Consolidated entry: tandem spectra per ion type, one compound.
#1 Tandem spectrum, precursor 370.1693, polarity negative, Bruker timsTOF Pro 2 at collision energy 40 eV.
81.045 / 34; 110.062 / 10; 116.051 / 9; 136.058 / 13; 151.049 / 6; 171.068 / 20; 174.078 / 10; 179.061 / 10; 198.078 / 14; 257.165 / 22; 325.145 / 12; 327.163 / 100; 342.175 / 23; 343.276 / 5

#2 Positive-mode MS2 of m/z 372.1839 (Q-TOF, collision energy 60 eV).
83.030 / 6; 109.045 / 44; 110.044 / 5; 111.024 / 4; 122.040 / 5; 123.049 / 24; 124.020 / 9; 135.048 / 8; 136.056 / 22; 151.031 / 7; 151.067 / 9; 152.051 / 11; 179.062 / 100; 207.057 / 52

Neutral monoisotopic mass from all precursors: 371.1766 from 370.1693 as [M-H]-; 371.1766 from 372.1839 as [M+H]+.
FORMULA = C19H22FN5O2
FRAGMENTS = from the [M+H]+ precursor, 207.057 C10H8FN2O2+, 179.062 C9H8FN2O+, 136.056 C8H7FN+, 123.049 C7H6FN+, 109.045 C7H6F+
SMILES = O=C(c1cc(N2CCNC2=O)ccc1F)N1CCC(Cc2ncc[nH]2)CC1
